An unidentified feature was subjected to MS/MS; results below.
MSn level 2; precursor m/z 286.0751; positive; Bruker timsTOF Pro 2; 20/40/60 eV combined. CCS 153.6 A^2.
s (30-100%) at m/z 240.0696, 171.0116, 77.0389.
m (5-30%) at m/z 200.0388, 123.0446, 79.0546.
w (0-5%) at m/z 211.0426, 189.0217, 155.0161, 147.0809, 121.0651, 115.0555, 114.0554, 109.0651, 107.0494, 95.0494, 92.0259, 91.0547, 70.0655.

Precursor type [M+H]+; M(neutral) = 286.0751 - 1.0073 = 285.0678 Da.
Taking C12H15NO5S from the 33 candidates at 10 ppm (+2.6 ppm error, RDBE 6).
Main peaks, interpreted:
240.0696 C11H14NO3S+, loss of formic acid (or H2O + CO) (CH2O2)
211.0426 C10H11O3S+, loss of glycine (C2H5NO2)
200.0388 C8H10NO3S+, loss of C4H6O2
171.0116 C7H7O3S+, loss of C5H9NO2
92.0259 C6H4O+, loss of C6H12NO4S
79.0546 C6H7+, loss of C6H9NO5S
77.0389 C6H5+, loss of C6H11NO5S; phenyl
Pieces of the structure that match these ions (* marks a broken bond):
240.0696 *CN(CC=C)S(=O)(=O)c1ccccc1OC
171.0116 *S(=O)(=O)c1ccccc1OC
92.0259 *Oc1ccccc1*
79.0546 *c1ccccc1*
The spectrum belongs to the C12H15NO5S compound C=CCN(CC(=O)O)S(=O)(=O)c1ccccc1OC.
